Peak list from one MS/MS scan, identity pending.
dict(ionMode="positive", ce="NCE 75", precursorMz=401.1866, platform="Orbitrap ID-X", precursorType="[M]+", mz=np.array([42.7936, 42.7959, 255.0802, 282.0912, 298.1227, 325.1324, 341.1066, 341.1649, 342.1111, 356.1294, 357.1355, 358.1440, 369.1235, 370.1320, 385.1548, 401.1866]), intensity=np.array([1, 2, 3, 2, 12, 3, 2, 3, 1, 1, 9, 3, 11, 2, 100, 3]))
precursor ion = C25H25N2O3+
fragments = 385.1548 C24H21N2O3+; 357.1355 C23H19NO3+; 298.1227 C21H16NO+
formula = C25H25N2O3+
groups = ester; methoxy; aniline nitrogen; benzene ring
name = TMRM
smiles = c12ccc(N(C)C)cc1oc1cc(=[N+](C)C)ccc-1c2-c1ccccc1C(=O)OC
